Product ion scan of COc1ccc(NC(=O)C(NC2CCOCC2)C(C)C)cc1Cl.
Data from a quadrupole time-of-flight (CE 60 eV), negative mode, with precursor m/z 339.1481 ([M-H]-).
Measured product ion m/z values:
167.9860	999
132.0090	247
140.9981	96
89.0037	85
CCS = 188.0
